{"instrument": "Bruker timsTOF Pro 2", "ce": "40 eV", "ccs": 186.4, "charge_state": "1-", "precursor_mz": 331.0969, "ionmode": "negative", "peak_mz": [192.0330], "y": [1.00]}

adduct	[M-H]-
neutral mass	332.1040
formula	C16H17ClN4O2
groups	amide; lactam; benzene ring; pyrazole; aryl chloride
smiles	O=C(CC1CCCC(=O)N1)Nc1ccn(-c2ccccc2Cl)n1
name	N-[1-(2-chlorophenyl)-1H-pyrazol-3-yl]-2-(6-oxopiperidin-2-yl)acetamide
